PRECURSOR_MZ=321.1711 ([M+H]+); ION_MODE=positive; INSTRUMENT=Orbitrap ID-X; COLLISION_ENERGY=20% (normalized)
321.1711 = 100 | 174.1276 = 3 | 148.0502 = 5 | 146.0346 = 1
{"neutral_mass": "320.1637", "candidate_formulas": "C19H20N4O (+0.4 ppm), C15H25FO6 (+1.0 ppm), C13H25ClF4N2 (-1.3 ppm), C14H20F4N4 (+4.4 ppm), C18H24O5 (+4.5 ppm); 14 CHNOPSFCl formulas within 5 ppm", "formula": "C19H20N4O", "smiles": "CC1CN(C(=O)c2cnc3nc[nH]c3c2)CCC1c1ccccc1"}
